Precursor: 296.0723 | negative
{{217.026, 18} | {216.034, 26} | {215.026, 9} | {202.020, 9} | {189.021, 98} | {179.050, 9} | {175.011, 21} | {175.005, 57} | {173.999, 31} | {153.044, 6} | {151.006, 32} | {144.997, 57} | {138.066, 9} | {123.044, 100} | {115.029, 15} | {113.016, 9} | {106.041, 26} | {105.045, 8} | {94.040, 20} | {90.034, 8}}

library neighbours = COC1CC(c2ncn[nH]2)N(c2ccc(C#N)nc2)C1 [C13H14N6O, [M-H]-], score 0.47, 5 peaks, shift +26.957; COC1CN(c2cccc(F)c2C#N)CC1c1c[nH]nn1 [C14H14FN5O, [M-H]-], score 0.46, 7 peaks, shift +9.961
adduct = [M-H]-
candidate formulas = C12H13ClFN5O (+1.0 ppm), C12H21ClFNS2 (+2.6 ppm), C14H16ClNO4 (+9.4 ppm); 44 CHNOPSFCl formulas within 10 ppm
formula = C12H13ClFN5O
groups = methoxy; pyridine; pyrrolidine; aryl fluoride; aryl chloride
smiles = COC1CN(c2ncc(Cl)cc2F)CC1c1c[nH]nn1
name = 5-chloro-3-fluoro-2-[(3S,4S)-3-methoxy-4-(1H-1,2,3-triazol-4-yl)pyrrolidin-1-yl]pyridine
instrument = Bruker timsTOF Pro 2
collision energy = 40 eV
ccs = 170.1
